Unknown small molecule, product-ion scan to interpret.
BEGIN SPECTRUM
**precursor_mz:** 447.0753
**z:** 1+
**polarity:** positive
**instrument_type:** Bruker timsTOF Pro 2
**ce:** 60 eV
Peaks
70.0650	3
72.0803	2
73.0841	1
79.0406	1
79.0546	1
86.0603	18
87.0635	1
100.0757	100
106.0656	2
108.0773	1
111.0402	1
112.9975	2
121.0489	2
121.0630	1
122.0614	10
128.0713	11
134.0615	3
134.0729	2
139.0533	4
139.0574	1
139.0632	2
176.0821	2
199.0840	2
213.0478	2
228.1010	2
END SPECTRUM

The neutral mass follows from [M+Na]+ as 447.0753 - 22.9892 = 424.0861 Da.
Formula: C19H21ClN2O5S, +0.3 ppm, RDBE 10 (one of 278 candidates at 10 ppm).
Here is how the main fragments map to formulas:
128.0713 C6H10NO2+, loss of C13H11ClNNaO3S
122.0614 C7H8NO+, loss of C12H13ClNNaO4S
100.0757 C5H10NO+, loss of C14H11ClNNaO4S; methylene-morpholinium
86.0603 C4H8NO+, loss of C15H13ClNNaO4S
Fragment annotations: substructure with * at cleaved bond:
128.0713 *CC(=O)N1CCOCC1
122.0614 *Oc1ccc(N(*)C)cc1
86.0603 *N1CCOCC1
The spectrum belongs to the C19H21ClN2O5S compound CN(c1ccc(OCC(=O)N2CCOCC2)cc1)S(=O)(=O)c1ccc(Cl)cc1.
